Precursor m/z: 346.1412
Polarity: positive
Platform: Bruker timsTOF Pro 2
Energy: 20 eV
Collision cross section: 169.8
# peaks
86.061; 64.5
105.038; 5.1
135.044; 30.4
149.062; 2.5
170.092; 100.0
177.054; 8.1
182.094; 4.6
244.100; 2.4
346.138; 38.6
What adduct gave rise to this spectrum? [M+H]+
Candidate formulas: C17H19N3O5 (+4.2 ppm), C13H29FNO2PS2 (-6.4 ppm), C12H28ClN3O2S2 (+8.0 ppm); 62 CHNOPSFCl formulas within 10 ppm
Which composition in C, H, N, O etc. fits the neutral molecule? C17H19N3O5
Q: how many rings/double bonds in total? 10
Proposed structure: Cc1noc(C2CC(O)CN2C(=O)CCc2cccc3c2OCO3)n1
